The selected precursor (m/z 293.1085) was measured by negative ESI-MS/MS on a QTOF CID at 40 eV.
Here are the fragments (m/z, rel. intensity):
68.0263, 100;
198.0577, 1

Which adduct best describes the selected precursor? [M-H]-
Which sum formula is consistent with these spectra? C13H18N4O2S
Compound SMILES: Cc1cc(C)c(S(=O)(=O)NCCn2cncn2)c(C)c1
